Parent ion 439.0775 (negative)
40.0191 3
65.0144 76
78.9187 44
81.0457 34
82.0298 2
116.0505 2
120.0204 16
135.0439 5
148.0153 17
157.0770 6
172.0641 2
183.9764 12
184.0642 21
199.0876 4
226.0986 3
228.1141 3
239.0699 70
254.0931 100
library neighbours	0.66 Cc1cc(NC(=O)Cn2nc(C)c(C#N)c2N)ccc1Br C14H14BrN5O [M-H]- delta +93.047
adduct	[M-H]-
neutral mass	440.0848
formula	C21H21BrN4O2
diagnostic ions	78.9187 = bromide
smiles	Cc1cc(Br)ccc1NC(=O)CN(C)C(=O)c1cc(Cc2ccccc2)[nH]n1
instrument	Orbitrap ID-X, MSn scans merged into one pseudo-MS2
collision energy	NCE 20/30/40/60 merged
